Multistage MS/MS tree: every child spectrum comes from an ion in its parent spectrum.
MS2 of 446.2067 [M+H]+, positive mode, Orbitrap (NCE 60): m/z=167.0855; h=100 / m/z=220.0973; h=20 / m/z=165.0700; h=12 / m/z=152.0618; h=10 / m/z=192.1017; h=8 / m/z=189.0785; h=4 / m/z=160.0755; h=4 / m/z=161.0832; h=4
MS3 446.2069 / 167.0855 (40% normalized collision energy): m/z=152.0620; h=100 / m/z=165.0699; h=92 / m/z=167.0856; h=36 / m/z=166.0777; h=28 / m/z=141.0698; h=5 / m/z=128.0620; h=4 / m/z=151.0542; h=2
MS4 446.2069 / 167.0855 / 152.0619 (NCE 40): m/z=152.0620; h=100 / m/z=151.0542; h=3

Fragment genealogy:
C26H28N3O4+, minus C13H17N3O4 gives C13H11+, minus CH3 gives C12H8+
Q: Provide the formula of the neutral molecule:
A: C26H27N3O4
Q: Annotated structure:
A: c1ccc(C(NC(=O)NC2CC(=O)N(c3ccc(OC)c(OC)c3)C2)c2ccccc2)cc1
